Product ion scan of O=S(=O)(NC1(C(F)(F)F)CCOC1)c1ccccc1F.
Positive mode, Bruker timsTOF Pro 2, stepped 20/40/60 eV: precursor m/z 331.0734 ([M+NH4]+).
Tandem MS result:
75.024 57 / 138.053 26 / 142.998 52 / 314.048 100
